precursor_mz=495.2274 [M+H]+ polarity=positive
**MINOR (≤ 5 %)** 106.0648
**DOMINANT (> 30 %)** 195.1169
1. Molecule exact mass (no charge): 494.2206
2. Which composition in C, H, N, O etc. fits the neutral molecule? C31H30N2O4
3. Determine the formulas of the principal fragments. 195.1169 C15H15+
4. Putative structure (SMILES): Cc1ccc(C(NC(=O)Cc2ccc3oc(C(O)c4c(C)noc4C)cc3c2)c2ccccc2)c(C)c1
5. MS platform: Orbitrap ID-X
6. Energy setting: 20% (normalized)
